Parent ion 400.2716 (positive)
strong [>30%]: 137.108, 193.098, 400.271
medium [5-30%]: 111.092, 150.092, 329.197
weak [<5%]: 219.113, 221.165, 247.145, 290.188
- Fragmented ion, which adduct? [M+H]+
- Formula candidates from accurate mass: C22H33N5O2 (+2.2 ppm), C22H41NOS2 (+3.4 ppm), C16H38FN5O3S (-9.1 ppm); 32 CHNOPSFCl formulas within 10 ppm
- Molecular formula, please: C22H33N5O2
- Major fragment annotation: 329.197 C18H25N4O2+, 290.188 C16H24N3O2+, 247.145 C14H19N2O2+, 219.113 C12H15N2O2+, 193.098 C10H13N2O2+, 150.092 C9H12NO+, 137.108 C8H13N2+, 111.092 C6H11N2+
- Determine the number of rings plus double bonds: 9
- Which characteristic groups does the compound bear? methoxy, tertiary amine, urea, benzene ring, pyrrolidine, pyrazole
- Structure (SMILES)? COc1ccc(C(CNC(=O)NC(C)c2c(C)nn(C)c2C)N2CCCC2)cc1
- Instrument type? Bruker timsTOF Pro 2
- CE: 20 eV
- CCS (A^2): 200.1
